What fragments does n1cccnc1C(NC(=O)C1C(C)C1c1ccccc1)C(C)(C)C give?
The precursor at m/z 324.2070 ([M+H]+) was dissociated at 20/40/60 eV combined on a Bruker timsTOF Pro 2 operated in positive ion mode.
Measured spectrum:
Large (30-100%) | 91.055 [C7H7+],115.055 [C9H7+],131.086 [C10H11+],141.070 [C11H9+],144.057,149.108 [C9H13N2+],159.081 [C11H11O+],166.135 [C9H16N3+]
Medium (5-30%) | 107.061,116.062 [C9H8+],129.070 [C10H9+],250.134 [C16H16N3+],324.207 [C20H26N3O+]
Small (0-5%) | 94.053 [C5H6N2+],109.075,119.061
Ion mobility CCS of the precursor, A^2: 185.4
